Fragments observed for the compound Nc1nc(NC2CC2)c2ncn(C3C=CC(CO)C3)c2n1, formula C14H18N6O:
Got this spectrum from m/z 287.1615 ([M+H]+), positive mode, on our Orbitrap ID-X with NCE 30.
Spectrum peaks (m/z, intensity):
tall: 191.1038 [C8H11N6+]. medium: 79.0541 [C6H7+], 287.1615 [C14H19N6O+]. short: 150.0648 [C5H6N6+].
